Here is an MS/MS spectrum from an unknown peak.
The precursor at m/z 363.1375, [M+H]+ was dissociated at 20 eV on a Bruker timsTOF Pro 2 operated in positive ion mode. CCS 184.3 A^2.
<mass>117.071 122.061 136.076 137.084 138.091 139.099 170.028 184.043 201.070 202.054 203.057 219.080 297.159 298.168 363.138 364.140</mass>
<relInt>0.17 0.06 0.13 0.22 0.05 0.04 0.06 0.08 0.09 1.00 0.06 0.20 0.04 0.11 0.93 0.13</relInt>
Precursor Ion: C18H23N2O4S+
Formula: C18H22N2O4S
Rdbe: 9
Groups: amide, benzene ring
Smiles: CNC(=O)C1CCS(=O)(=O)C12CN(C(=O)C1Cc3ccccc3C1)C2
